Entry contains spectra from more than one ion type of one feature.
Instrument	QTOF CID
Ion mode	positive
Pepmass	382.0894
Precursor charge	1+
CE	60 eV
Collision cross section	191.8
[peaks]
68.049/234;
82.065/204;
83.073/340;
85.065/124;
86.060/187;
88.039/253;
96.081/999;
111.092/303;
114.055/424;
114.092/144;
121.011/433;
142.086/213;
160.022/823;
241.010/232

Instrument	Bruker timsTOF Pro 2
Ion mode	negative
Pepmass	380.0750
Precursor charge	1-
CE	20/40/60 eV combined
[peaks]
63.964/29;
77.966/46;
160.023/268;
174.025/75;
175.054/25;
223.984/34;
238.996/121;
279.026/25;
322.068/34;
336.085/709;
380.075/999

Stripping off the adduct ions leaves 381.0821 from 382.0894 as [M+H]+; 381.0823 from 380.0750 as [M-H]-.
{"formula": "C16H19N3O4S2", "fragments": "from the [M-H]- precursor, 336.085 C15H18N3O2S2-, 238.996 C9H7N2O2S2-, 223.984 C9H6NO2S2-, 160.023 C9H6NS-, 77.966 NO2S-", "smiles": "O=C(O)CN1CCC(NS(=O)(=O)c2csc(-c3ccccc3)n2)CC1"}
